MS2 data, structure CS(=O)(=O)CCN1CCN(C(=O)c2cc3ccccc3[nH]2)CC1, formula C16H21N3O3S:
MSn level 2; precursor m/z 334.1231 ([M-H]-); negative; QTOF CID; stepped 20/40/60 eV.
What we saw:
strong (>30%): 228.1147 [C13H14N3O-] 334.1235 [C16H20N3O3S-]
medium (5-30%): 78.9866 [CH3O2S-] 93.0022 [C2H5O2S-] 116.0510 [C8H6N-]
weak (<5%): 63.9629 [O2S-] 115.0434 [C8H5N-] 173.0717 [C10H9N2O-]
CCS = 185.9
